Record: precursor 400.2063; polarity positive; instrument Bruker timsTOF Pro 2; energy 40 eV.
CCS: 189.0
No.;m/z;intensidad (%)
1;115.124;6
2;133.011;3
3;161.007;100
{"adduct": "[M+H]+", "formula": "C22H29N3O2S", "rdbe": "10", "smiles": "CCN1CCN(C(=O)CC2CCN(C(=O)c3csc4ccccc34)CC2)CC1", "name": "2-[1-(1-benzothiophene-3-carbonyl)piperidin-4-yl]-1-(4-ethylpiperazin-1-yl)ethan-1-one"}
